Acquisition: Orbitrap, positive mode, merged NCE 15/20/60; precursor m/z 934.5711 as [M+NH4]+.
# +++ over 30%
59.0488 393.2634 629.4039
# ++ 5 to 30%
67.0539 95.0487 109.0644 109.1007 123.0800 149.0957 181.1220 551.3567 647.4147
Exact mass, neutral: 916.5396
What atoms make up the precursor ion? C47H84NO17+
Neutral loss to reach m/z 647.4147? C10H25NO8
What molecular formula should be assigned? C47H80O17
IHD? 8
Does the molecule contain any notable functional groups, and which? carboxylic acid, alcohol, methoxy
Identify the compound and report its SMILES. COC1CC(OC2CC(C3OC(C)(O)C(C)CC3C)OC2C2(C)CCC(C3(C)CCC4(CC(O)C(C)C(C(C)C5OC(O)(CC(=O)O)C(C)C(OC)C5OC)O4)O3)O2)OC(C)C1OC
